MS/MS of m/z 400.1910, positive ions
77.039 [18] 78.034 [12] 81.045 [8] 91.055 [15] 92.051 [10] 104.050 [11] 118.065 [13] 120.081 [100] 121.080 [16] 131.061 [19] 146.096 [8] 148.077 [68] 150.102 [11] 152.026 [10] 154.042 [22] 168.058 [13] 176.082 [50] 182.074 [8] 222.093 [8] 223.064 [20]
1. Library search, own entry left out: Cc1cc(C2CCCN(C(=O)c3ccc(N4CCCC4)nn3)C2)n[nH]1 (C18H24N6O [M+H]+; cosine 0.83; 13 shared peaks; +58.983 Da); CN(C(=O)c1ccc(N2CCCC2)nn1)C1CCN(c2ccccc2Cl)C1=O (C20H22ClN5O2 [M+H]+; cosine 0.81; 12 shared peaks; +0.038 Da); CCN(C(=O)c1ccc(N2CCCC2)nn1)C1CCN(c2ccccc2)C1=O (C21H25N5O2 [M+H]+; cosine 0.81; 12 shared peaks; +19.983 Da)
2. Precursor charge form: [M+H]+
3. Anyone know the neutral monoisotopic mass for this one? 399.1826
4. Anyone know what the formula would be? C21H26ClN5O
5. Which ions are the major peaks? 223.064 C11H12ClN2O+; 176.082 C9H10N3O+; 168.058 C9H11ClN+; 154.042 C8H9ClN+; 131.061 C8H7N2+; 120.081 C8H10N+; 91.055 C7H7+; 77.039 C6H5+
6. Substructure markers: 77.039 = phenyl
7. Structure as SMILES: Cc1c(Cl)cccc1N1CCCN(C(=O)c2ccc(N3CCCC3)nn2)CC1
8. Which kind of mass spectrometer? Bruker timsTOF Pro 2
9. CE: 60 eV
10. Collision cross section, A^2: 191.1
